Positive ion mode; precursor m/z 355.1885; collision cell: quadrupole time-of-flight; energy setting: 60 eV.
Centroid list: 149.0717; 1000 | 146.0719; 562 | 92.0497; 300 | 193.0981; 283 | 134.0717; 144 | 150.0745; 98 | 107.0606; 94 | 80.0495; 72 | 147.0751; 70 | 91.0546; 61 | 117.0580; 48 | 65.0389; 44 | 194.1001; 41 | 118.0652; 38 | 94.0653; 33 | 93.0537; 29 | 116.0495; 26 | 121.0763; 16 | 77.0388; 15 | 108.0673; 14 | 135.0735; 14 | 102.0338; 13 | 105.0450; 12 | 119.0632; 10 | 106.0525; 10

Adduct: [M+H]+
Formula: C18H22N6O2
Smiles: Cc1ccc2nnc(CNC(=O)c3nn(C)c4c3CC(C)OC4C)n2c1
